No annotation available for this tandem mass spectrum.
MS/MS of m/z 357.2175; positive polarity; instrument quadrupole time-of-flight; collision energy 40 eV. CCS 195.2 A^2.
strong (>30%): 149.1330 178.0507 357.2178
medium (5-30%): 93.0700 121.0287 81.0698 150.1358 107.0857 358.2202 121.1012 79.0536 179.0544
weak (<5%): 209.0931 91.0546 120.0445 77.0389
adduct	[M+H]+
precursor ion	C21H29N2O3+
formula	C21H28N2O3
rdbe	9
name	N-[(adamantan-1-yl)methyl]-4-(carbamoylmethoxy)-N-methylbenzamide
smiles	O=C(N)COc1ccc(C(=O)N(C)CC23CC4CC(CC(C4)C2)C3)cc1
